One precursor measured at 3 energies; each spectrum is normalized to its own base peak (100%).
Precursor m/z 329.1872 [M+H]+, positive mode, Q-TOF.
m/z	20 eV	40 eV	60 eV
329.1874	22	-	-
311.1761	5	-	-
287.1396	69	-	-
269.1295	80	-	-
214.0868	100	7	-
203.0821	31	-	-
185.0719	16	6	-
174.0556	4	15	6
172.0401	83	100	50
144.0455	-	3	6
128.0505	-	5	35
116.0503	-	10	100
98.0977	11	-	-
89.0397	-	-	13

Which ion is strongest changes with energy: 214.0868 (C13H12NO2+) at the low end, 116.0503 (C8H6N+) at the high end.
Major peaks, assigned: 287.1396 C16H19N2O3+; 269.1295 C16H17N2O2+; 214.0868 C13H12NO2+; 203.0821 C11H11N2O2+; 185.0719 C11H9N2O+; 174.0556 C10H8NO2+; 172.0401 C10H6NO2+; 128.0505 C9H6N+
Molecular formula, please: C19H24N2O3
Propose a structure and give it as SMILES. CCCOc1nc2ccccc2cc1C(=O)N(C)CC1CC(O)C1
